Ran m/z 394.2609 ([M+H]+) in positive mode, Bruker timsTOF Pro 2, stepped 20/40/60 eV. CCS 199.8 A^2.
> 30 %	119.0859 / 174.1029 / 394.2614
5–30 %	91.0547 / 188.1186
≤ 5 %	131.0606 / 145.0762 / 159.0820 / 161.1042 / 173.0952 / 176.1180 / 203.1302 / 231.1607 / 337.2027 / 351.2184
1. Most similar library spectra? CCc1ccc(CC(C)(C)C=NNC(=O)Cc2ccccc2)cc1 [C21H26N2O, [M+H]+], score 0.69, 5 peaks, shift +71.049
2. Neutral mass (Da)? 393.2529
3. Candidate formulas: C15H33ClFN9 (+1.2 ppm), C23H31N5O (+1.9 ppm), C17H33F2N5O3 (-3.9 ppm), C21H41Cl2NO (-7.4 ppm); 25 CHNOPSFCl formulas within 10 ppm
4. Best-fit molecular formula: C23H31N5O
5. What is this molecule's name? 1-{8-[2-(dimethylamino)pyrimidin-4-yl]-6-methyl-2,6-diazaspiro[3.4]octan-2-yl}-2-methyl-2-phenylpropan-1-one
6. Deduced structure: CN1CC(c2ccnc(N(C)C)n2)C2(C1)CN(C(=O)C(C)(C)c1ccccc1)C2
